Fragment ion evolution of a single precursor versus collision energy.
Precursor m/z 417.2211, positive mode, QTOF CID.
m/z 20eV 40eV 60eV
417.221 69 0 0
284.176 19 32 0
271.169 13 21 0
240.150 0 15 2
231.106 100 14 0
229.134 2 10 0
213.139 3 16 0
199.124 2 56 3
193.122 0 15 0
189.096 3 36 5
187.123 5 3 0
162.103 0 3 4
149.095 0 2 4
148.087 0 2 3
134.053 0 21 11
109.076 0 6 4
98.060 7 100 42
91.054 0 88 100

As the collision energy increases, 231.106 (C9H13F2N4O+) gives way to 91.054 (C7H7+) as the dominant ion.
ADDUCT	[M+H]+
FRAGMENTS	284.176 C17H22N3O+, 231.106 C9H13F2N4O+, 189.096 C7H11F2N4+, 134.053 C4H6F2N3+, 98.060 C5H8NO+, 91.054 C7H7+
FORMULA	C21H26F2N6O
SMILES	n1(Cc2ccccc2)nc(C)c(C2COCCN2Cc2ncnn2CC(F)F)c1C
